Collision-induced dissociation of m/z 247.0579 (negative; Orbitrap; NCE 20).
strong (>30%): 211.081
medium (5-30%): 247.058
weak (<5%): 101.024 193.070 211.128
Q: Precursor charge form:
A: [M+Cl]-
Q: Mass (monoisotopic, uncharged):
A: 212.0896
Q: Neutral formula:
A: C7H16O7
Q: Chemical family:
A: Organic oxygen compounds > Organooxygen compounds
Q: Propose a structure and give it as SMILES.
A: OCC(O)C(O)C(O)C(O)C(O)CO
Q: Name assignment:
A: Perseitol
Q: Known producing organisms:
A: Scurrula fusca
